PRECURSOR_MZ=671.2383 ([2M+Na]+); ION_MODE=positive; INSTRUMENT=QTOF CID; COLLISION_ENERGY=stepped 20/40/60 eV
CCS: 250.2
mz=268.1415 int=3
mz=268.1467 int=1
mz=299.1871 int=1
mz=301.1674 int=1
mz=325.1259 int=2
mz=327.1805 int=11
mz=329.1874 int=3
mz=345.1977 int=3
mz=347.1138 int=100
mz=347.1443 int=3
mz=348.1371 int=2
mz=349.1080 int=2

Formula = C16H21ClN2O3
